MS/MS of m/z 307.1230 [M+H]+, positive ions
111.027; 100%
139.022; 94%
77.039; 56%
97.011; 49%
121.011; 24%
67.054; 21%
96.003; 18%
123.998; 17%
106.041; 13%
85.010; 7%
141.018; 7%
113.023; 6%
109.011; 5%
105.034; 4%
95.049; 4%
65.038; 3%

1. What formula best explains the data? C14H18N4O2S
2. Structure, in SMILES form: CCc1ccsc1C(=O)N1CCOC(c2nncn2C)C1
3. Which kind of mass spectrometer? Bruker timsTOF Pro 2
4. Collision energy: 60 eV
5. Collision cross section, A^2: 165.5
